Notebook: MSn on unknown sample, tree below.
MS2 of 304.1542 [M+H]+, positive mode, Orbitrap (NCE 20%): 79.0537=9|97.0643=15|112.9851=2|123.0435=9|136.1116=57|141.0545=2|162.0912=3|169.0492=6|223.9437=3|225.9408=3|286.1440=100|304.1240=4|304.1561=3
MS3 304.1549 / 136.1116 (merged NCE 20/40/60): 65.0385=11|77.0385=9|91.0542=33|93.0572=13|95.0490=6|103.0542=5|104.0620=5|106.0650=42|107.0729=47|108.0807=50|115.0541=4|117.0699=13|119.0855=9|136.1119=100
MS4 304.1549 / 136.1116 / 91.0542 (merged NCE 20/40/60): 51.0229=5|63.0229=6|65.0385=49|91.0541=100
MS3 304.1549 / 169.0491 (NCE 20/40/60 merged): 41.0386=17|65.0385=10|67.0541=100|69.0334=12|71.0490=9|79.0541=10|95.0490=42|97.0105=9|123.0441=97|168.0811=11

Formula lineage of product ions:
C17H22NO4+, minus C8H8O4 gives C9H14N+, minus C2H7N gives C7H7+
C17H22NO4+, minus C9H13N gives C8H9O4+
1. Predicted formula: C17H21NO4
2. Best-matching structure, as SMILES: CCc1cccc(C)c1NC(=O)C1C2CCC(O2)C1C(=O)O
